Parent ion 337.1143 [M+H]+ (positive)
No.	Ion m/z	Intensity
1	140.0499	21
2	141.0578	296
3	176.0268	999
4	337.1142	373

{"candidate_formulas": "C10H20F4N4S2 (+1.4 ppm), C17H21ClN2OS (+2.1 ppm), C11H17FN4O7 (-3.3 ppm), C11H23ClF2N2O3S (-4.7 ppm); 83 CHNOPSFCl formulas within 10 ppm", "formula": "C17H21ClN2OS", "smiles": "OCCN(Cc1ccc(Cl)c2cccnc12)C1CCSCC1", "instrument": "Bruker timsTOF Pro 2", "collision_energy": "stepped 20/40/60 eV", "ccs": "174.9"}
